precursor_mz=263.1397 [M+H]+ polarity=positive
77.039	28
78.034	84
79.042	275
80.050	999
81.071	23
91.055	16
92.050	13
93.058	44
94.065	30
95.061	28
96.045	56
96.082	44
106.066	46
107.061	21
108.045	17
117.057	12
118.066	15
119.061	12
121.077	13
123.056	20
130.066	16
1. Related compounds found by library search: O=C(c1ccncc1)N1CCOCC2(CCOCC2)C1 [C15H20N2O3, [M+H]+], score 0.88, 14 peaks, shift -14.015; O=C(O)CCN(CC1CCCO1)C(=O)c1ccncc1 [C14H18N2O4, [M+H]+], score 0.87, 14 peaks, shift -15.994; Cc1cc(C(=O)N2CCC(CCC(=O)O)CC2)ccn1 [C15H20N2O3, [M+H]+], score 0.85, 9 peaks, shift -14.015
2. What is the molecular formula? C14H18N2O3
3. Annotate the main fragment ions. 106.066 C7H8N+, 96.082 C6H10N+, 96.045 C5H6NO+, 94.065 C6H8N+, 93.058 C6H7N+, 80.050 C5H6N+, 79.042 C5H5N+, 78.034 C5H4N+
4. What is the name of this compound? 2-[1-(pyridine-4-carbonyl)azepan-4-yl]acetic acid
5. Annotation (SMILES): c1cnccc1C(=O)N1CCCC(CC(=O)O)CC1
6. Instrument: Bruker timsTOF Pro 2
7. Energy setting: 60 eV
8. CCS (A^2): 163.3
